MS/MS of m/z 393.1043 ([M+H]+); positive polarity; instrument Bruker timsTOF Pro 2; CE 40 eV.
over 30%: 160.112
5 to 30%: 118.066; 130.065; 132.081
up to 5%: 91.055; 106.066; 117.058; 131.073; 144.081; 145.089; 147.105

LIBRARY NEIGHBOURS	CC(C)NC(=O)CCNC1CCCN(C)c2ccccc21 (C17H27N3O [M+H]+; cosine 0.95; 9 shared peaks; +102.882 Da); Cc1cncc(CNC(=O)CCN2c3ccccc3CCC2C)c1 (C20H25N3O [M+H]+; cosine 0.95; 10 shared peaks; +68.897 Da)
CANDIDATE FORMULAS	C19H21ClN2O3S (+2.3 ppm), C17H23ClFO5P (+3.7 ppm), C18H10F2N8O (+6.3 ppm); 187 CHNOPSFCl formulas within 10 ppm
FORMULA	C19H21ClN2O3S
FRAGMENTS	160.112 C11H14N+, 145.089 C10H11N+, 132.081 C9H10N+, 130.065 C9H8N+, 118.066 C8H8N+
SMILES	CC1CCc2ccccc2N1CC(=O)Nc1cc(S(C)(=O)=O)ccc1Cl
NAME	N-(2-chloro-5-methanesulfonylphenyl)-2-(2-methyl-1,2,3,4-tetrahydroquinolin-1-yl)acetamide
